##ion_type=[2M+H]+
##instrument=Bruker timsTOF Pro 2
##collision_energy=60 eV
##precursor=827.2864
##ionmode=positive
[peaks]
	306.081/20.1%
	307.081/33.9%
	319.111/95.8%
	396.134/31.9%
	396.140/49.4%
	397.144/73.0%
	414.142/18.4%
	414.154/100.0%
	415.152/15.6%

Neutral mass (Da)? 413.1409
So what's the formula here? C21H23N3O4S
Q: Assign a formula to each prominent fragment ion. 319.111 C16H19N2O3S+
Key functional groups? amide, alcohol, sulfonamide, benzene ring, pyridine, pyrrolidine
Inferred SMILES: CN(C(=O)c1cccc(S(=O)(=O)N2CC3CC4CC3C2C4O)c1)c1ccccn1
